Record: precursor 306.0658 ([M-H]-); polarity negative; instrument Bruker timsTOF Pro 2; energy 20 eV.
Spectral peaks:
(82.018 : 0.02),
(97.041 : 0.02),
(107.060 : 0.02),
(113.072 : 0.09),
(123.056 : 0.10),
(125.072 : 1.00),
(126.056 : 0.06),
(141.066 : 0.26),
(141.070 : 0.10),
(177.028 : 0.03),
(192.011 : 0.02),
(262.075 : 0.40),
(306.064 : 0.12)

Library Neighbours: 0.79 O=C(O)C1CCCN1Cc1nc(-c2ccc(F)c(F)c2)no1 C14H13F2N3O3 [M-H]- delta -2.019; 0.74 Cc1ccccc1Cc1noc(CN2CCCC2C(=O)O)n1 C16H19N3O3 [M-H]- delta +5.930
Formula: C14H14ClN3O3
Neutral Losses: CO2 (carbon dioxide) to 262.075
Groups: carboxylic acid, tertiary amine, benzene ring, pyrrolidine, aryl chloride
Smiles: O=C(O)C1CCCN1Cc1nc(-c2cccc(Cl)c2)no1
Name: (2R)-1-{[3-(3-chlorophenyl)-1,2,4-oxadiazol-5-yl]methyl}pyrrolidine-2-carboxylic acid
